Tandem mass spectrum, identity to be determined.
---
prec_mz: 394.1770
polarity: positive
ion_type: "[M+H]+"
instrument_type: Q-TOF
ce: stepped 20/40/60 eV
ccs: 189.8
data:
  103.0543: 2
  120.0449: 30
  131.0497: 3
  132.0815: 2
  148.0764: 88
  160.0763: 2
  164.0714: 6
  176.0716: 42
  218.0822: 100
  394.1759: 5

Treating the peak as [M+H]+ leaves a neutral of 394.1770 - 1.0073 = 393.1697 Da.
With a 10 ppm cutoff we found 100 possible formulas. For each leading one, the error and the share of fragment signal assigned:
C17H26F3N3O2S -0.2 ppm, 100%
C19H24FN3O5 -0.7 ppm, 100%
C22H23N3O4 +2.2 ppm, 99%
Fragment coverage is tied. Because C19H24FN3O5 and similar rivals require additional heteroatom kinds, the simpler C22H23N3O4 is chosen (+2.2 ppm; RDBE 13).
Fragments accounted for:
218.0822 C12H12NO3+, loss of C10H12N2O
176.0716 C10H10NO2+, loss of C12H14N2O2
164.0714 C9H10NO2+, loss of C13H14N2O2
148.0764 C9H10NO+, loss of C13H14N2O3
120.0449 C7H6NO+, loss of C15H18N2O3
Our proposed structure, N1(CCC(=O)N2CC(C(N)=O)Cc3ccccc32)C(=O)C(C)Oc2ccccc21, matches the formula C22H23N3O4.
